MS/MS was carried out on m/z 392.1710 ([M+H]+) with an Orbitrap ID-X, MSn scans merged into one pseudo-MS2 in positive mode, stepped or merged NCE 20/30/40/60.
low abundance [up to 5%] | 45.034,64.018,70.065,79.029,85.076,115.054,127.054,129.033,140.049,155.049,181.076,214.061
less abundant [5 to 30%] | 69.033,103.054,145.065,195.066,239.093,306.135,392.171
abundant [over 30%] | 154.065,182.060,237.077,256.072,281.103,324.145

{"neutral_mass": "391.1644", "precursor_ion": "C21H22N5O3+", "fragments": "324.145 C17H18N5O2+; 306.135 C17H16N5O+; 281.103 C15H13N4O2+; 237.077 C13H9N4O+; 69.033 C4H5O+", "formula": "C21H21N5O3", "rdbe": "14", "groups": "amide, benzene ring, piperazine, pyrazole, pyrimidine", "smiles": "O=c1cc(-c2ccccc2)nc2cc(C(=O)N3CCN(C(=O)C4CC4)CC3)[nH]n12"}
